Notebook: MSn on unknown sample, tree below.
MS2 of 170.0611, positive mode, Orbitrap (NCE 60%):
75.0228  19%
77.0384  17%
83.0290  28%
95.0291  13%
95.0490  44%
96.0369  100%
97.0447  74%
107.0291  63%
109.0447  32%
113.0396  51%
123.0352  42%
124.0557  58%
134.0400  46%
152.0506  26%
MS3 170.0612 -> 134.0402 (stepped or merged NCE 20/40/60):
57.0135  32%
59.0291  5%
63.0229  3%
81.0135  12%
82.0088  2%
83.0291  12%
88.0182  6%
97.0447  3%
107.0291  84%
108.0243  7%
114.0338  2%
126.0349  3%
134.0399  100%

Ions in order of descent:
C8H9FNO2+ -(H4O2)-> C8H5FN+
1. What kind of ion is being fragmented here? [M+H]+
2. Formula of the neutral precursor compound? C8H8FNO2
3. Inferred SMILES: CNc1ccc(F)cc1C(=O)O
4. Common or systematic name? 5-fluoro-2-(methylamino)benzoic acid
